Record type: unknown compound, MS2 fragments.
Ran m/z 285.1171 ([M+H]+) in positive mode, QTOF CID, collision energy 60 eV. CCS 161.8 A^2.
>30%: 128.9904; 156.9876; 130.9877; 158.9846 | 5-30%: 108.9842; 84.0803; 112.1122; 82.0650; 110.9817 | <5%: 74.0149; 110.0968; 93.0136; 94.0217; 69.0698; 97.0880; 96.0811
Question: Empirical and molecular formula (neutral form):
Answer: C14H18ClFN2O
Question: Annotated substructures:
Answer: amide; tertiary amine; benzene ring; piperidine; aryl fluoride; aryl chloride
Question: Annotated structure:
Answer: CCN1CCC(NC(=O)c2ccc(F)cc2Cl)CC1
